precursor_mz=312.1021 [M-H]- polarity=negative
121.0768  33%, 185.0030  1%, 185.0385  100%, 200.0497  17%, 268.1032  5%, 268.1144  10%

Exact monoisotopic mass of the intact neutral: 313.1096
Formula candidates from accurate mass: C16H16ClN5 (-0.1 ppm), C13H19N3O4S (-0.8 ppm), C18H16FNO3 (-6.5 ppm), C10H21Cl2N5O2 (+6.9 ppm); 47 CHNOPSFCl formulas within 10 ppm
Which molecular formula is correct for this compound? C13H19N3O4S
What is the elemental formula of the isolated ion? C13H18N3O4S-
Write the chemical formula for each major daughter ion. 200.0497 C7H10N3O2S-; 185.0385 C7H9N2O2S-; 121.0768 C7H9N2-
Any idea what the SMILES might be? CC1CN(S(=O)(=O)c2ccc(N(C)C)nc2)CC1C(=O)O
MS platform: Bruker timsTOF Pro 2
Energy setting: 40 eV
CCS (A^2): 186.3
